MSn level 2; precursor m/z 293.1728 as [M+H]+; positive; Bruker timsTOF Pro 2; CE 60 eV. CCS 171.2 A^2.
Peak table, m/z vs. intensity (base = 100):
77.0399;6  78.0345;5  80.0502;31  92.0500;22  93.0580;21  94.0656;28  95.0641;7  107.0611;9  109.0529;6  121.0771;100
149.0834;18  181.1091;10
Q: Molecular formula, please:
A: C13H20N6O2
Q: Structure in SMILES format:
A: COC1CN(Cc2nc(C(C)C)no2)CC1c1c[nH]nn1
Q: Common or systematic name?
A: 5-{[(3S,4S)-3-methoxy-4-(1H-1,2,3-triazol-4-yl)pyrrolidin-1-yl]methyl}-3-(propan-2-yl)-1,2,4-oxadiazole
